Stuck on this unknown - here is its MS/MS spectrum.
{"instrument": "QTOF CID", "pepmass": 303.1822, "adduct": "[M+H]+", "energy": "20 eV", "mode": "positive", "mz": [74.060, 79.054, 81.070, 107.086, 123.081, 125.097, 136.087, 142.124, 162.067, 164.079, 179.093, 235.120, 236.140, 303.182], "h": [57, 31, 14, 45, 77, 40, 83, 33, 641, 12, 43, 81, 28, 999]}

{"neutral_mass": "302.1743", "formula": "C16H22N4O2", "smiles": "O=C(Nc1cnc(C2CC2)nc1)NC1CCOC(C2CC2)C1"}
